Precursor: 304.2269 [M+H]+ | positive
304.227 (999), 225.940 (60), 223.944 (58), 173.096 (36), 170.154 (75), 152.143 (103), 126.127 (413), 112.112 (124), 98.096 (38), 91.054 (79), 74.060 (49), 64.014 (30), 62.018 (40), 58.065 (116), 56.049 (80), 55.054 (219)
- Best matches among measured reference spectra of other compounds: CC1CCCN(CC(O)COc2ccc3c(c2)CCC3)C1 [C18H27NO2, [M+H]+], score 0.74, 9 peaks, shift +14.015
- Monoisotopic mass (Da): 303.2198
- Predicted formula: C19H29NO2
- Any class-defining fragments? 91.054 = benzyl/tropylium
- Sum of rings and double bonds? 6
- Structural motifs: alcohol; tertiary amine; benzene ring; piperidine
- Which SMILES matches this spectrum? C=CCc1ccccc1OCC(O)CN1C(C)CCCC1C
- Instrument: Orbitrap ID-X
- Energy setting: NCE 20/45/60 merged
